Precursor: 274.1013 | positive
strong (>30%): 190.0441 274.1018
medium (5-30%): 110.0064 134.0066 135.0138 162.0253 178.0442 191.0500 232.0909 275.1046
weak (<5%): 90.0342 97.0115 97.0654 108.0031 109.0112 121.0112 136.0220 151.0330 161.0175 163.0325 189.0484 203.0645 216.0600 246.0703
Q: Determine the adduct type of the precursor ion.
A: [M+H]+
Q: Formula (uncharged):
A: C14H15N3OS
Q: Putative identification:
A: rac-(1R,6R)-3-[6-(thiophen-2-yl)pyrimidin-4-yl]-3-azabicyclo[4.1.0]heptan-1-ol
Q: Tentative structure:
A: OC12CC1CCN(c1cc(-c3cccs3)ncn1)C2
Q: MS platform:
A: Bruker timsTOF Pro 2
Q: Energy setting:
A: stepped 20/40/60 eV
Q: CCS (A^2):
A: 163.3
